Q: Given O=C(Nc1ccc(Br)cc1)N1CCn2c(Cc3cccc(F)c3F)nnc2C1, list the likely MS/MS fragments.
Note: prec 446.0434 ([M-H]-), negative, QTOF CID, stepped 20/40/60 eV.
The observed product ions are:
mz,intensity,formula
127.0308,26,
159.0369,100,C9H4FN2-
173.0403,68,
174.0464,43,C9H5FN3-
187.0555,516,
207.0610,71,
229.0897,522,C12H10FN4-
249.0960,999,C12H11F2N4-
446.0444,132,C19H15BrF2N5O-
Collision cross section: 193.5
